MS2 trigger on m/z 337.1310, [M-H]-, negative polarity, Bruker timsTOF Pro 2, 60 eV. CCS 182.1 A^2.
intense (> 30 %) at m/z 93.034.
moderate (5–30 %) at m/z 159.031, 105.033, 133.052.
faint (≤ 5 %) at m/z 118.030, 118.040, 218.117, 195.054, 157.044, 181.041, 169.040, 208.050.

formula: C18H18N4O3
fragments: 159.031 C7H3N4O-, 133.052 C6H5N4-, 118.030 C7H4NO-, 105.033 C7H5O-, 93.034 C6H5O-
smiles: O=C(Nc1ccc2nncn2c1)c1ccccc1OCC1CCCO1
